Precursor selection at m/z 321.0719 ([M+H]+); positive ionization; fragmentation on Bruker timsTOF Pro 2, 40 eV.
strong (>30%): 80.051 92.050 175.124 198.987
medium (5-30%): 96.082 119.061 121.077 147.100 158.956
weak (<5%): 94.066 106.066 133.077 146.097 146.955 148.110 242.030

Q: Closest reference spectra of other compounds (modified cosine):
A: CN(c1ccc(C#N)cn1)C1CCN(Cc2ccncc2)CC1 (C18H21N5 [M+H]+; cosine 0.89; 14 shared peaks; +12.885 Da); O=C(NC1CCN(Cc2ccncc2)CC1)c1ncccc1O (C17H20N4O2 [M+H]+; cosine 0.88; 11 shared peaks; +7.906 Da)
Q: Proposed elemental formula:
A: C14H17BrN4
Q: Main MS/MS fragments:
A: 198.987 C7H8BrN2+, 175.124 C11H15N2+, 80.051 C5H6N+
Q: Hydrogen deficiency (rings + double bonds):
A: 8
Q: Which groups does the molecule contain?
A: tertiary amine; pyridine; piperidine; pyrazole; aryl bromide
Q: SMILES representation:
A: C1CC(n2cc(Br)cn2)CCN1Cc1ccncc1
